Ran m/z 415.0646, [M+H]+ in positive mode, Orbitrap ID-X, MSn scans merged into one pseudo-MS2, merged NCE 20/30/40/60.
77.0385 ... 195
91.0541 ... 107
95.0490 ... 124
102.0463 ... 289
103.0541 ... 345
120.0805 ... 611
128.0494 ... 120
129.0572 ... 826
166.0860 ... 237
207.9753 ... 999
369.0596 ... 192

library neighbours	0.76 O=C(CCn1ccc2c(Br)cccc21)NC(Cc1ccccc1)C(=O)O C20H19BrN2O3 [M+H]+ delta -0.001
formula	C20H19BrN2O3
diagnostic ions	120.0805 = phenylalanine immonium, 91.0541 = benzyl/tropylium, 77.0385 = phenyl
groups	carboxylic acid; amide; benzene ring; indole; aryl bromide
smiles	O=C(CCn1ccc2cc(Br)ccc21)NC(Cc1ccccc1)C(=O)O
